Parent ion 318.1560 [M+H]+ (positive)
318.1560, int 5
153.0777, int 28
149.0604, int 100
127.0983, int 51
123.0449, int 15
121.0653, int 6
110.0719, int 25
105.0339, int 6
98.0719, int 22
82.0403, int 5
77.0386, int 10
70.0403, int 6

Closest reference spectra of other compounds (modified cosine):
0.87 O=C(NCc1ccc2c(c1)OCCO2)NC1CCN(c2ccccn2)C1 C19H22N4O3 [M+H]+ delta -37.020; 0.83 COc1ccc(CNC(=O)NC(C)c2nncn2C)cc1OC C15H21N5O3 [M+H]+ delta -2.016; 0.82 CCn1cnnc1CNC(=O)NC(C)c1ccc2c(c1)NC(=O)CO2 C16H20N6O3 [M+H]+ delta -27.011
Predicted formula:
C15H19N5O3
Annotate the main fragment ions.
153.0777 C6H9N4O+; 149.0604 C9H9O2+; 127.0983 C5H11N4+; 123.0449 C7H7O2+; 110.0719 C5H8N3+; 98.0719 C4H8N3+; 77.0386 C6H5+; 70.0403 C2H4N3+
Report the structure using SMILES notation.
CCn1cnnc1CNC(=O)NCc1ccc2c(c1)OCCO2
Instrument:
Bruker timsTOF Pro 2
Collision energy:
stepped 20/40/60 eV
Collision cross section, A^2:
175.1
